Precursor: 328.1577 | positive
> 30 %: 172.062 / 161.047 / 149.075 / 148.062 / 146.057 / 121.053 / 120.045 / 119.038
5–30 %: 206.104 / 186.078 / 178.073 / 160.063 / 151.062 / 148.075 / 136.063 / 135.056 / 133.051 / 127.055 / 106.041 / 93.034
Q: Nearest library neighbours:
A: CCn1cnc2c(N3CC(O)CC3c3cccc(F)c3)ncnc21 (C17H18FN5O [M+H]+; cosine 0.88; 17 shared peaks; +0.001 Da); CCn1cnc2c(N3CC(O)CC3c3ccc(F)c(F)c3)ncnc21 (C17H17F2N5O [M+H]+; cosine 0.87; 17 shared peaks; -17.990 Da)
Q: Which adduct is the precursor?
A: [M+H]+
Q: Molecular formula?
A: C17H18FN5O
Q: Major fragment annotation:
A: 178.073 C7H8N5O+; 161.047 C7H5N4O+; 149.075 C10H10F+; 148.075 C9H10NO+; 148.062 C6H6N5+
Q: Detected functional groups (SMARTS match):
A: alcohol, benzene ring, pyrrolidine, imidazole, pyrimidine, aryl fluoride
Q: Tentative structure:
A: CCn1cnc2c(N3CC(O)CC3c3ccc(F)cc3)ncnc21
Q: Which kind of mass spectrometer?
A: Bruker timsTOF Pro 2
Q: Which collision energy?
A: 60 eV
Q: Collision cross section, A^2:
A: 174.3
